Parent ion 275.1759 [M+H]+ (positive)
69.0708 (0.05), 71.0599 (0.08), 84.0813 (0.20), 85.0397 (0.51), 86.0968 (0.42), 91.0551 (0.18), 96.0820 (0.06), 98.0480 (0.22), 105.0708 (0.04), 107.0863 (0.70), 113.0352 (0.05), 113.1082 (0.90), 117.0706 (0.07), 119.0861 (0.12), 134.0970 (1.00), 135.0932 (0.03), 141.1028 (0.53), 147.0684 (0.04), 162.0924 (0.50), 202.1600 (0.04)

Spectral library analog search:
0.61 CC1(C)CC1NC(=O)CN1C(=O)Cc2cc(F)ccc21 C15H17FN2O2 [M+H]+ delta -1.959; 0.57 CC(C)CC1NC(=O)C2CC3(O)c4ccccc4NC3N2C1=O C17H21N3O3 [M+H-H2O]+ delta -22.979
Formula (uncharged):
C16H22N2O2
Determine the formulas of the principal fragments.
134.0970 C9H12N+, 113.1082 C6H13N2+, 107.0863 C8H11+
Elucidated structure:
Cc1ccc(C2NC(=O)C(CC(C)C)NC2=O)cc1C
Which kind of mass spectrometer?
Bruker timsTOF Pro 2
CE:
40 eV
CCS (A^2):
170.9
